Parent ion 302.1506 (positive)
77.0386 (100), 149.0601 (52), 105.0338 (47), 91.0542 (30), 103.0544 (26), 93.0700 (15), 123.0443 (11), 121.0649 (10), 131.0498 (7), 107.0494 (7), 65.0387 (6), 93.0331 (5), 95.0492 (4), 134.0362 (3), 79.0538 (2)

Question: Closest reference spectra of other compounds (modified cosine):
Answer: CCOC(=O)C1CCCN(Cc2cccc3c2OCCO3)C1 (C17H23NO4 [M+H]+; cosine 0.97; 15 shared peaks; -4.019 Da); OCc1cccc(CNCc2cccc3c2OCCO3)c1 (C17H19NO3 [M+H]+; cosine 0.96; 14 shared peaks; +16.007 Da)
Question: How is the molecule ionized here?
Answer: [M+H]+
Question: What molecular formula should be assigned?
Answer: C16H19N3O3
Question: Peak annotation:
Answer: 149.0601 C9H9O2+, 123.0443 C7H7O2+, 121.0649 C8H9O+, 105.0338 C7H5O+, 103.0544 C8H7+, 93.0700 C7H9+, 91.0542 C7H7+, 77.0386 C6H5+
Question: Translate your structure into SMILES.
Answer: OC1CC(NCc2cccc3c2OCCO3)C1n1cccn1
Question: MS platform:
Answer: Bruker timsTOF Pro 2
Question: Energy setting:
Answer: 60 eV
Question: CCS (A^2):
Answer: 168.5
